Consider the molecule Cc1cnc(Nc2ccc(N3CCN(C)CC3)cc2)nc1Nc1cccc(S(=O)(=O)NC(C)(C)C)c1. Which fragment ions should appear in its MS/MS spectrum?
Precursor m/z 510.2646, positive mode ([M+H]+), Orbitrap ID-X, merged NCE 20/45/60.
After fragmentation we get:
58.065 32 C3H8N+; 70.065 100 C4H8N+; 72.080 16 C4H10N+; 159.092 16 C10H11N2+; 238.065 12; 275.130 9 C17H15N4+; 288.125 14 C17H14N5+; 299.128 8; 314.140 22 C19H16N5+; 316.156 30 C19H18N5+; 369.114 9; 395.129 9 C19H19N6O2S+; 397.145 19 C19H21N6O2S+; 453.197 9; 454.203 66 C22H28N7O2S+; 510.265 76 C26H36N7O2S+
